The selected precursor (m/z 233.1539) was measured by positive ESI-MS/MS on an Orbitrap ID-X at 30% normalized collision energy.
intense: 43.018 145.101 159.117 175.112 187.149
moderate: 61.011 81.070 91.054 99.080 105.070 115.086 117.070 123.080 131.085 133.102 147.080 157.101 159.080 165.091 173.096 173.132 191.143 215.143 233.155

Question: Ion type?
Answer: [M+H-H2O]+
Question: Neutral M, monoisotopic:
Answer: 250.1569
Question: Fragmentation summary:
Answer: 175.112 C12H15O+; 159.117 C12H15+; 43.018 C2H3O+
Question: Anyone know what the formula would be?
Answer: C15H22O3
Question: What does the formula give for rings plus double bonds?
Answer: 5
Question: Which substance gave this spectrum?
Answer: Aerugidiol
Question: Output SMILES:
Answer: CC1=CC(=O)C(=C(C)C)CC2C(C)(O)CCC12O
